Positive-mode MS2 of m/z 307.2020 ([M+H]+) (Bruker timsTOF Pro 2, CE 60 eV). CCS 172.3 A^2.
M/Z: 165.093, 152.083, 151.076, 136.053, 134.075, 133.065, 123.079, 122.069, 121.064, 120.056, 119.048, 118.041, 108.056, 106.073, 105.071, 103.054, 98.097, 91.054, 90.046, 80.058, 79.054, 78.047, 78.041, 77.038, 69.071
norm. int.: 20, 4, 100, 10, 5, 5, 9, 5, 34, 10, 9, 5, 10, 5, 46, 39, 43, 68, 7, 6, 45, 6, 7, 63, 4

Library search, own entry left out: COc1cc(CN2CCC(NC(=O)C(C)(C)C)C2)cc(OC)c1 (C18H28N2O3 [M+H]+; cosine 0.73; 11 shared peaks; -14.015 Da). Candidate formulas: C10H26N8OS (-1.0 ppm), C17H26N2O3 (+1.2 ppm), C14H27FN2O4 (-2.5 ppm); 14 CHNOPSFCl formulas within 10 ppm. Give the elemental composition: C17H26N2O3. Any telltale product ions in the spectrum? 91.054 = benzyl/tropylium, 77.038 = phenyl. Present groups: amide, methoxy, primary amine, benzene ring, piperidine. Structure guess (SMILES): COc1cc(CCC(=O)N2CCC(N)CC2C)cc(OC)c1.
